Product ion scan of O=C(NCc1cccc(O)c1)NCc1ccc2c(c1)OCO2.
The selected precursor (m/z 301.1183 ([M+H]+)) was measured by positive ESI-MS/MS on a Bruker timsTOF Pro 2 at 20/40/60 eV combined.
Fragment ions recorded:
77.0385 | 17% "C6H5+"; 79.0543 | 5% "C6H7+"; 105.0339 | 8% "C7H5O+"; 135.0447 | 100% "C8H7O2+"; 155.0310 | 39%; 301.1183 | 2% "C16H17N2O4+"
CCS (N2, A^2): 169.0
